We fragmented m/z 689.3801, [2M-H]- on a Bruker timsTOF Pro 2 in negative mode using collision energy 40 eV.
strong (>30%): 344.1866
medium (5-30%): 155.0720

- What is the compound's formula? C20H27NO4
- Give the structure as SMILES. CC(C)CC(CC(=O)O)C(=O)N1CCOC2(CCc3ccccc32)C1
- Name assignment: 3-({2,3-dihydrospiro[indene-1,2'-morpholin]-4'-yl}carbonyl)-5-methylhexanoic acid
